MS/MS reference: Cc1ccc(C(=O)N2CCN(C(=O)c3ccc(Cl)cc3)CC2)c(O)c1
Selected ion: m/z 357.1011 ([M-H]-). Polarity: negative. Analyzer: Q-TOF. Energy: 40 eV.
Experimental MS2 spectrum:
- HIGH [over 30%]: 223.066 [C11H12ClN2O-], 176.072 [C10H10NO2-], 111.001 [C6H4Cl-], 107.051 [C7H7O-]
- MID [5 to 30%]: 154.991, 154.006 [C7H5ClNO-], 149.061 [C9H9O2-]
- LOW [up to 5%]: 180.023 [C9H7ClNO-]
